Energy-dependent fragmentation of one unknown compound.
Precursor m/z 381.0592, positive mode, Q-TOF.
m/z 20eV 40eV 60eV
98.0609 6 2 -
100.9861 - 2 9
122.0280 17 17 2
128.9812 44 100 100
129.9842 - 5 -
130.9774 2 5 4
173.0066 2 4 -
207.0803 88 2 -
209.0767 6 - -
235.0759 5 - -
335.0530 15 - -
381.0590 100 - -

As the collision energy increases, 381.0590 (C13H18FN2O6S2+) gives way to 128.9812 (C5H2FOS+) as the dominant ion.
ADDUCT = [M+H]+
FRAGMENTS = 335.0530 C12H16FN2O4S2+, 207.0803 C7H15N2O3S+, 128.9812 C5H2FOS+, 122.0280 C3H8NO2S+
FORMULA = C13H17FN2O6S2
SMILES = N1(C(=O)c2ccc(F)s2)CCOC(CN(CC(=O)O)S(C)(=O)=O)C1
